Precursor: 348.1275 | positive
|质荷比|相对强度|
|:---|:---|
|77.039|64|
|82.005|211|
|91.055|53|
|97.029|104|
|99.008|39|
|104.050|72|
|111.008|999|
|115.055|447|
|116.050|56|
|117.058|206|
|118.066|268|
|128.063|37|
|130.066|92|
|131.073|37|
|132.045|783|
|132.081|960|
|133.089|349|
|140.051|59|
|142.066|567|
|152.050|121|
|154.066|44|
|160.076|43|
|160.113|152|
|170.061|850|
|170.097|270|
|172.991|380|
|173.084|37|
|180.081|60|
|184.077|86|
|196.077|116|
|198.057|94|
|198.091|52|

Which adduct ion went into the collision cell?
[M+H]+
Formulas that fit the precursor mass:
C11H18F5N5S (-0.2 ppm), C18H21NO4S (+3.2 ppm), C11H13F4N9 (-8.0 ppm); 71 CHNOPSFCl formulas within 10 ppm
Formula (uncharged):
C18H21NO4S
Loss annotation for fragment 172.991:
C12H17N
What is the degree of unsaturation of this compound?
9
Which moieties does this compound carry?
amide; sulfone; benzene ring; furan
SMILES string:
CC(C)c1ccc2c(c1)CCCN2C(=O)c1ccc(S(C)(=O)=O)o1
Instrument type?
Bruker timsTOF Pro 2
Energy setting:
60 eV
CCS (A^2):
188.0
